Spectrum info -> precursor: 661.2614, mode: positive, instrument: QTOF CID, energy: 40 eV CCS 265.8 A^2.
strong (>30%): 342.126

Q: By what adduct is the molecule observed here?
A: [2M+Na]+
Q: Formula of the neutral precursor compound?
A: C16H21N3O2S
Q: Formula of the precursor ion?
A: C32H42N6NaO4S2+
